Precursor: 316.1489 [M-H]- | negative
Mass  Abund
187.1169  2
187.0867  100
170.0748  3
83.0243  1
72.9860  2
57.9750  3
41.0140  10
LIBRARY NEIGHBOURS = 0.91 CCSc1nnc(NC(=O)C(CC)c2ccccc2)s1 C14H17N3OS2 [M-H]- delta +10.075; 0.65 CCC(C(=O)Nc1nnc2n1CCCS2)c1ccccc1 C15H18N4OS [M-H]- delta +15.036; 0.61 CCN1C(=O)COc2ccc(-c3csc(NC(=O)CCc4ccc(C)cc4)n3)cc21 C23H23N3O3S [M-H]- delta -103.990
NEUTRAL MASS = 317.1562
CANDIDATE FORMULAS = C17H23N3OS (0.0 ppm), C9H25ClFN7S (-0.9 ppm), C16H25ClFNO2 (+1.2 ppm), C13H26ClF2NO3 (-2.4 ppm), C12H18F3N7 (-4.4 ppm); 14 CHNOPSFCl formulas within 5 ppm
FORMULA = C17H23N3OS
RDBE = 8
SMILES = CC(C)(C)Cc1nnc(NC(=O)CCCc2ccccc2)s1
INSTRUMENT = Orbitrap ID-X
COLLISION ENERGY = NCE 60%
